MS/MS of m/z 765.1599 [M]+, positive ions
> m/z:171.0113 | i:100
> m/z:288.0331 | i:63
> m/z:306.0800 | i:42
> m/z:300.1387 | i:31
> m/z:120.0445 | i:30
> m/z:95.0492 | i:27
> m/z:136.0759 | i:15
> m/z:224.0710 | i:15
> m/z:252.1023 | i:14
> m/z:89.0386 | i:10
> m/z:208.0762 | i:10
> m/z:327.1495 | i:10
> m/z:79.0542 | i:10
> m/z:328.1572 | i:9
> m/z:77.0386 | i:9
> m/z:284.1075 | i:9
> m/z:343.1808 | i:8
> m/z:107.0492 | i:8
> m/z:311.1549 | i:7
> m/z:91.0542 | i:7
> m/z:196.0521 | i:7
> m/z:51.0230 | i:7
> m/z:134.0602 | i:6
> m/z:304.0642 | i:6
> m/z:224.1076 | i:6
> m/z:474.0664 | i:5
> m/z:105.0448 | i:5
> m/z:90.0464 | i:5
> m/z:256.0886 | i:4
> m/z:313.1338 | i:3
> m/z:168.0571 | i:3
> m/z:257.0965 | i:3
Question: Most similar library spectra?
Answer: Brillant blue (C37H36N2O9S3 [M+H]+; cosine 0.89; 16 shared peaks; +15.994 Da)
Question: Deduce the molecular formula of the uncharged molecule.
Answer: C37H37N2O10S3+
Question: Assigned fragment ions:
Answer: 306.0800 C15H16NO4S+; 171.0113 C7H7O3S+; 95.0492 C6H7O+; 89.0386 C7H5+; 79.0542 C6H7+
Question: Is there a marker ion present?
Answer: 91.0542 = benzyl/tropylium; 77.0386 = phenyl
Question: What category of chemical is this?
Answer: Benzene and substituted derivatives / Phenylmethylamines
Question: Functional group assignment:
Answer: phenol, aniline nitrogen, sulfonic acid, benzene ring
Question: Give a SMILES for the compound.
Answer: CCN(Cc1cccc(S(=O)(=O)O)c1)c1ccc(C(=C2C=CC(=[N+](CC)Cc3cccc(S(=O)(=O)O)c3)C=C2)c2ccc(O)cc2S(=O)(=O)O)cc1
Question: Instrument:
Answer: Orbitrap ID-X, MSn scans merged into one pseudo-MS2
Question: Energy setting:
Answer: stepped or merged NCE 20/40/45/60
